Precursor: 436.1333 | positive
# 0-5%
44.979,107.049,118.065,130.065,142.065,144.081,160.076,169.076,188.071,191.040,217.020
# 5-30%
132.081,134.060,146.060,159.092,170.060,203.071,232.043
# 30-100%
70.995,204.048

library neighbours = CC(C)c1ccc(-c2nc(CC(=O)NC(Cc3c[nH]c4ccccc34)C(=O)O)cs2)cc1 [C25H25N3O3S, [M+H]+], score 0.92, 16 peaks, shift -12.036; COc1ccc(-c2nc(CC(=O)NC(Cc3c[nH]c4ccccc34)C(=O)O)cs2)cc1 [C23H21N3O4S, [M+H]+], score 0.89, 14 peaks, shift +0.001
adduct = [M+H]+
formula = C23H21N3O4S
diagnostic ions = 159.092 = tryptophan immonium; 130.065 = indolylmethyl (quinolinium)
class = Carboxylic acids and derivatives
groups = carboxylic acid; amide; methoxy; benzene ring; indole; thiazole
smiles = COc1ccccc1-c1nc(CC(=O)NC(Cc2c[nH]c3ccccc23)C(=O)O)cs1
instrument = Orbitrap ID-X
collision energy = NCE 60%
